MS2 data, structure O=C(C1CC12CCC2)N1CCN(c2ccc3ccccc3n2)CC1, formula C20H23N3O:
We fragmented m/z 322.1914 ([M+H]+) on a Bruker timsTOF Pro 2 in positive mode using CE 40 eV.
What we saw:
70.0648 35
77.0386 123
79.0540 615
81.0697 863
91.0549 22
109.0652 183
124.0751 28
128.0497 31
145.0763 148
169.0756 24
171.0919 999
197.1069 104
214.1341 716
Collision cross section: 178.2
